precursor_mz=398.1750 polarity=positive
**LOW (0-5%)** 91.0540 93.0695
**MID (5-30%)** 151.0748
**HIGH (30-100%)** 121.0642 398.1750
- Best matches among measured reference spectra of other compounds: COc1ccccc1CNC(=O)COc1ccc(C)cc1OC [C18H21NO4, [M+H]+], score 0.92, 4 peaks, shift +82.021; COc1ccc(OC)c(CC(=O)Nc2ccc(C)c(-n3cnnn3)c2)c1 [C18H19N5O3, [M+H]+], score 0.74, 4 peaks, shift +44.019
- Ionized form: [M+H]+
- Neutral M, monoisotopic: 397.1678
- Formulas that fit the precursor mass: C26H23NO3 (-0.2 ppm), C11H27N9O3S2 (-0.3 ppm), C16H29F2N3O2S2 (+2.0 ppm), C14H26F2N5O4P (-3.3 ppm); 49 CHNOPSFCl formulas within 5 ppm
- Which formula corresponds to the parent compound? C26H23NO3
- Identify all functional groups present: ketone; methoxy; benzene ring; pyridine
- Elucidated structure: COc1ccccc1Cn1cc(C(=O)c2ccc(C)c(C)c2)c(=O)c2ccccc21
- Which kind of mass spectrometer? Orbitrap ID-X
- Collision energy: NCE 20
